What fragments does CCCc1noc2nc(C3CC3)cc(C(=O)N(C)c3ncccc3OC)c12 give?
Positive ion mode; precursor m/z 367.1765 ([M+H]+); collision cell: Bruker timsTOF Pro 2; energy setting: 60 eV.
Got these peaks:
**> 30 %** 77.040; 89.040; 104.050; 116.051; 123.056 [C6H7N2O+]; 124.064 [C6H8N2O+]; 131.062 [C8H7N2+]; 132.047; 139.087 [C7H11N2O+]; 184.051 [C10H6N3O+]; 185.059
**5–30 %** 110.061 [C6H8NO+]; 130.053 [C8H6N2+]; 158.048 [C9H6N2O+]; 159.054 [C9H7N2O+]; 200.082 [C11H10N3O+]
Ion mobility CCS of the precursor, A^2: 184.3
